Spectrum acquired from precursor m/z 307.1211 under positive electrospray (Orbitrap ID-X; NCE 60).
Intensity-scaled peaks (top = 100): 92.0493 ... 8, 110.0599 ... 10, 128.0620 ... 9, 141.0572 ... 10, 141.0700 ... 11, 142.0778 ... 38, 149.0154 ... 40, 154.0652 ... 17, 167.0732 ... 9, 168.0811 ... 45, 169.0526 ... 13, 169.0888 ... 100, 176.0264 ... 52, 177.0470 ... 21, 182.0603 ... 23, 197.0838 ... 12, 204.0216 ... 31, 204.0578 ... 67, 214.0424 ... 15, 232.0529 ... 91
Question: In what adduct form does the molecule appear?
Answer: [M+H]+
Question: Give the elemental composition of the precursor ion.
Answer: C16H20ClN2O2+
Question: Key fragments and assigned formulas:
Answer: 232.0529 C13H11ClNO+, 204.0578 C12H11ClN+, 176.0264 C10H7ClN+, 169.0888 C12H11N+, 168.0811 C12H10N+
Question: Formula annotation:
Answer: C16H19ClN2O2
Question: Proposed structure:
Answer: Clc1ccc(-c2cc(C(=O)NCCOC)n(CC)c2)cc1
